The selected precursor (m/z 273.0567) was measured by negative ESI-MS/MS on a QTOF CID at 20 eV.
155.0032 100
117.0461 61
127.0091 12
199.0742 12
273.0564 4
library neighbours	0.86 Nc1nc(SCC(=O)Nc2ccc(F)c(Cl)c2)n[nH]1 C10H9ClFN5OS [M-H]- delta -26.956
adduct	[M-H]-
neutral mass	274.0637
candidate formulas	C11H10N6OS (+1.1 ppm), C16H7FN4 (-5.5 ppm), C10H15ClN4OS (-5.6 ppm); 46 CHNOPSFCl formulas within 10 ppm
formula	C11H10N6OS
smiles	N#Cc1ccc(NC(=O)CSc2nnc(N)[nH]2)cc1
